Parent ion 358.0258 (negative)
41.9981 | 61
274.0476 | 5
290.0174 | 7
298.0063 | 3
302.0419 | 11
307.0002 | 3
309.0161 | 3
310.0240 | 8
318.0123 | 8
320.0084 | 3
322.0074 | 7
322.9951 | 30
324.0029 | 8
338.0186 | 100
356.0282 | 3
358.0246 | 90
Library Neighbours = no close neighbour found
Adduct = [M-H]-
Formula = C16H10ClF4NO2
Fragments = 338.0186 C16H8ClF3NO2-, 322.9951 C15H5ClF3NO2-, 310.0240 C15H8ClF3NO-, 302.0419 C16H7F3NO2-, 41.9981 CNO-
Neutral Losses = FH (hydrogen fluoride) to 338.0186
Smiles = COc1ccc(Cl)cc1C1(F)C(=O)Nc2cc(C(F)(F)F)ccc21
Name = Flindokalner
Instrument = Orbitrap ID-X
Collision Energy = NCE 30
